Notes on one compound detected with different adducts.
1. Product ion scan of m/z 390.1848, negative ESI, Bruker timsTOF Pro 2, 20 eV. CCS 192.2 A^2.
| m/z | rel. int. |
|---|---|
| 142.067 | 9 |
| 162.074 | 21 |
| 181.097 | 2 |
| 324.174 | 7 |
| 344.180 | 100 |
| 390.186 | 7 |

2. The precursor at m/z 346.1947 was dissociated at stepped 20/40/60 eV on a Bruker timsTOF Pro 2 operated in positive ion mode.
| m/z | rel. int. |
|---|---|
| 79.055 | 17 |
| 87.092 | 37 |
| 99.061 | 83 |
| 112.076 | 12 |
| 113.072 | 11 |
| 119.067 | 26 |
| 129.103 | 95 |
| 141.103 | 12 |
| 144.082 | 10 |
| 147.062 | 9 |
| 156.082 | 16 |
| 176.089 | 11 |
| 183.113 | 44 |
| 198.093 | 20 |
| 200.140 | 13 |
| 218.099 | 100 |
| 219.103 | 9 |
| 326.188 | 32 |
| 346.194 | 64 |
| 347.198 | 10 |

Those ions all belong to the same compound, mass 345.1866 from 390.1848 as [M+HCOO]-; 345.1874 from 346.1947 as [M+H]+.
formula: C16H25F2N3O3
fragments: from the [M+HCOO]- precursor, 344.180 C16H24F2N3O3-, 162.074 C7H10F2NO-, 142.067 C7H9FNO-
smiles: C1CC(C(=O)NCCC(=O)N2CCN(C(C)=O)CC2)CCC1(F)F
